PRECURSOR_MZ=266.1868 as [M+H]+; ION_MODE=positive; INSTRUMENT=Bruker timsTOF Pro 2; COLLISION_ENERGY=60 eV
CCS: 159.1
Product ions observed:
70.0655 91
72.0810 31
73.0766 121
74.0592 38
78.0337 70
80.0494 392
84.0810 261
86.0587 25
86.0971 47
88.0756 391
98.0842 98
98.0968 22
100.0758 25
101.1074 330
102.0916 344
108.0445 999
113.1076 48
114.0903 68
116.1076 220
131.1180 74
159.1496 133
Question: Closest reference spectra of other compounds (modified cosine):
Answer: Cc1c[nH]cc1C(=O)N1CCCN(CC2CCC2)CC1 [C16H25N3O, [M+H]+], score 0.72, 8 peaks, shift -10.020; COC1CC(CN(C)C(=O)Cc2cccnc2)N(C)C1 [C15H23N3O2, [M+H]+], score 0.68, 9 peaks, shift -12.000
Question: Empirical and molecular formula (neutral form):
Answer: C14H23N3O2
Question: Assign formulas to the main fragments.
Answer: 108.0445 C6H6NO+, 88.0756 C4H10NO+, 80.0494 C5H6N+
Question: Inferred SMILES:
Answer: Cc1cc[nH]c1C(=O)N1CCCN(C(C)CO)CC1
